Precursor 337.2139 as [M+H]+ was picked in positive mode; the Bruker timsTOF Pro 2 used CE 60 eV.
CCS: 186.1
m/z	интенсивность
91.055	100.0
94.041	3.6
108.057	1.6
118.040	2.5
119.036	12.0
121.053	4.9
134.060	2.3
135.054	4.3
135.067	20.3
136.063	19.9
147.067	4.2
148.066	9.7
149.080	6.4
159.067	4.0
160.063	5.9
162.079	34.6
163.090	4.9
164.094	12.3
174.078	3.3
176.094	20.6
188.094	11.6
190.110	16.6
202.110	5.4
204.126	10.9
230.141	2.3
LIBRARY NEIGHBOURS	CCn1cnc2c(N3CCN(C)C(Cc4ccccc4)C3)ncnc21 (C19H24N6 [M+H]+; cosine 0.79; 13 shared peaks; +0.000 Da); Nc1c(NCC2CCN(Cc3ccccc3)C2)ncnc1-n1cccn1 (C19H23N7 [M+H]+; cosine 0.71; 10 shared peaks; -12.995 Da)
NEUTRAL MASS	336.2062
CANDIDATE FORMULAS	C19H24N6 (+1.1 ppm), C18H28N2O4 (+5.1 ppm), C13H26F2N6O2 (-5.7 ppm), C16H28N6S (-8.9 ppm); 26 CHNOPSFCl formulas within 10 ppm
FORMULA	C19H24N6
FRAGMENTS	176.094 C8H10N5+; 162.079 C7H8N5+; 91.055 C7H7+
SMILES	C(c1ccccc1)N1CCN(c2ncnc3c2ncn3CC)C(C)C1
